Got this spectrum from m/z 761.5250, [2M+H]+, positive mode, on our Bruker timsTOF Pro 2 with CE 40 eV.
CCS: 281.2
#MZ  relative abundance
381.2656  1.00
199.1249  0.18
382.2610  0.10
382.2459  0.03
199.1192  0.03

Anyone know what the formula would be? C23H32N4O
Elucidated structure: CC(C(=O)NC1CCCCC1)N1CCc2c(ncn2CCc2ccccc2)C1
